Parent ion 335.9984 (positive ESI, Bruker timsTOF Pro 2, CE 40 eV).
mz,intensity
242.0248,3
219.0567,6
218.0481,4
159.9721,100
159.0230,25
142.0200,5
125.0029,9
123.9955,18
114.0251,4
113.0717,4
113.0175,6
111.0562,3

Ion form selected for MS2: [M+H]+. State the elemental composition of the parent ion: C11H12Cl2N3O3S+. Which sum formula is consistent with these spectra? C11H11Cl2N3O3S. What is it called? {2-[(3,5-dichloropyridin-2-yl)methanesulfonyl]-1-methyl-1H-imidazol-5-yl}methanol. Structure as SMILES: c1(CS(=O)(=O)c2ncc(CO)n2C)ncc(Cl)cc1Cl.
